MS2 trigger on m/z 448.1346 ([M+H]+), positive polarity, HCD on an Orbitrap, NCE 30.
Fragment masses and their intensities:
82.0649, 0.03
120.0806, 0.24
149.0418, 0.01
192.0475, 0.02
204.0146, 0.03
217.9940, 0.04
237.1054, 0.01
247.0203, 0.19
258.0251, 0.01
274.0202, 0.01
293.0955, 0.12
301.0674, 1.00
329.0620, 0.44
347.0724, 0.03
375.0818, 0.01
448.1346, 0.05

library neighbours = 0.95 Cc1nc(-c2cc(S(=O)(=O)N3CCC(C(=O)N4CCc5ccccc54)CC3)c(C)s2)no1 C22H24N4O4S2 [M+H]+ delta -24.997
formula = C21H25N3O4S2
precursor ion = C21H26N3O4S2+
fragments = 329.0620 C13H17N2O4S2+, 301.0674 C12H17N2O3S2+, 120.0806 C8H10N+
smiles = CN(C)C(=O)c1csc(S(=O)(=O)N2CCC(C(=O)N3CCc4ccccc43)CC2)c1
name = 5-{[4-(2,3-DIHYDRO-1H-INDOLE-1-CARBONYL)PIPERIDIN-1-YL]SULFONYL}-N,N-DIMETHYLTHIOPHENE-3-CARBOXAMIDE
